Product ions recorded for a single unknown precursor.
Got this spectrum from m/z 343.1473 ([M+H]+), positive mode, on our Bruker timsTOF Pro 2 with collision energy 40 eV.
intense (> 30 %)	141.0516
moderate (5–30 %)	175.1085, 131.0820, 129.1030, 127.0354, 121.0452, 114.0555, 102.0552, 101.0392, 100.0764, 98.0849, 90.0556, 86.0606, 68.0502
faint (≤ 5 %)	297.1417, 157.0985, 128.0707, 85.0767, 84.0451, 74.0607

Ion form [M+H]+; neutral M computed as 343.1473 - 1.0073 = 342.1400.
Candidate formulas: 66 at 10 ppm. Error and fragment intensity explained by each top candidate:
C11H18N8O5 0.0 ppm, 91%
C16H20F2N2O4 +2.7 ppm, 100%
C10H22N4O9 +3.9 ppm, 87%
Top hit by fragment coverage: C16H20F2N2O4 [+2.7 ppm, RDBE 7]
Fragments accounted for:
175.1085 C7H15N2O3+, loss of C9H6F2O
141.0516 C8H7F2+, loss of C8H14N2O4
131.0820 C5H11N2O2+, loss of C11H10F2O2
121.0452 C8H6F+, loss of C8H15FN2O4
114.0555 C5H8NO2+, loss of C11H13F2NO2
86.0606 C4H8NO+, loss of C12H13F2NO3
68.0502 C4H6N+, loss of C12H15F2NO4
Fragment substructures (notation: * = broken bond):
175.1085 *N1CC(O)C(N(C)CC(=O)O)C1
141.0516 *CCc1cc(F)ccc1F
86.0606 *C1CN(*)CC1O
Our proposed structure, CN(CC(=O)O)C1CN(C(=O)CCc2cc(F)ccc2F)CC1O, matches the formula C16H20F2N2O4.
